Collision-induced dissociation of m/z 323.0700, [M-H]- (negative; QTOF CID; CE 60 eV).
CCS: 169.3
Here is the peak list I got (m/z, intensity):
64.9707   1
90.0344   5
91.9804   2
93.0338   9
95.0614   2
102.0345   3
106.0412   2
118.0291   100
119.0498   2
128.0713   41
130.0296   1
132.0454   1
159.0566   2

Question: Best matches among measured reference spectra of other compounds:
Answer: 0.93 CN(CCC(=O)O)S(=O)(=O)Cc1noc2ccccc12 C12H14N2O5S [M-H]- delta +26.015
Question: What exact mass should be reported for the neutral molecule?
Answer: 324.0780
Question: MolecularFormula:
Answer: C14H16N2O5S
Question: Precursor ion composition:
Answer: C14H15N2O5S-
Question: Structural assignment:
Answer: CC1CN(S(=O)(=O)Cc2noc3ccccc23)CC1C(=O)O
